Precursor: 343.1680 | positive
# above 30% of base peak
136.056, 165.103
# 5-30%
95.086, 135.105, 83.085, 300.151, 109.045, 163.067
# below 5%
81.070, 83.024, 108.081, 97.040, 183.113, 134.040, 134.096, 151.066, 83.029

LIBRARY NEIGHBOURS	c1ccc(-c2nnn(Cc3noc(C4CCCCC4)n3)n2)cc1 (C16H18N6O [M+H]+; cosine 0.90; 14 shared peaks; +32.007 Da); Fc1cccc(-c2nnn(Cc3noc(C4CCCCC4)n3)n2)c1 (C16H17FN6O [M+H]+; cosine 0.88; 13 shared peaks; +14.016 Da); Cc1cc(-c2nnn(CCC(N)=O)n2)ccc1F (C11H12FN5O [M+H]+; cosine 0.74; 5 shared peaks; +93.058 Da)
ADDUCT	[M+H]+
FORMULA	C17H19FN6O
FRAGMENTS	165.103 C9H13N2O+, 109.045 C7H6F+, 83.085 C6H11+
DIAGNOSTIC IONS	109.045 = fluorobenzyl
RDBE	11
SMILES	Cc1cc(-c2nnn(Cc3noc(C4CCCCC4)n3)n2)ccc1F
INSTRUMENT	Bruker timsTOF Pro 2
COLLISION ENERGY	40 eV
CCS	184.6
